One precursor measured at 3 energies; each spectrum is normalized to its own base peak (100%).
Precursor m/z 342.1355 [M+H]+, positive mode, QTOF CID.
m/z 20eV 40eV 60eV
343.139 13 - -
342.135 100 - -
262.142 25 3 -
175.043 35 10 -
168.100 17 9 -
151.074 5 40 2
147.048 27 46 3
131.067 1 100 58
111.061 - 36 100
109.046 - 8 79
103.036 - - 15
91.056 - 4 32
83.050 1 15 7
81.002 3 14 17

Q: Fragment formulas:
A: 262.142 C13H19F3NO+; 175.043 C7H11O3S+; 168.100 C7H13F3N+; 151.074 C7H10F3+; 147.048 C6H11O2S+; 131.067 C7H9F2+; 103.036 C5H5F2+; 83.050 C5H7O+
Q: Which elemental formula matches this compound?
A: C14H22F3NO3S
Q: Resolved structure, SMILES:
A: CS(=O)(=O)CC1(CC(=O)NC2CCC(C(F)(F)F)CC2)CC1
